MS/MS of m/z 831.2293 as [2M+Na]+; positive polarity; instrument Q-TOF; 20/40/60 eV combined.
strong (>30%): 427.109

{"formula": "C23H20N2O3S"}
